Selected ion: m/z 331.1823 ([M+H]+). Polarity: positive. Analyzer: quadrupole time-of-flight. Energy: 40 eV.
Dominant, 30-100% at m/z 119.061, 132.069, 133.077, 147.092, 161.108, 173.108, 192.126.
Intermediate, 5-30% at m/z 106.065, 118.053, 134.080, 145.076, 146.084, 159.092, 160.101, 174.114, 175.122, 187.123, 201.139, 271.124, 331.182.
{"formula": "C19H23FN2O2", "groups": "alcohol; aniline nitrogen; benzene ring; piperidine; aryl fluoride", "smiles": "OC1CCN(c2ccccc2NCCOc2cccc(F)c2)CC1"}
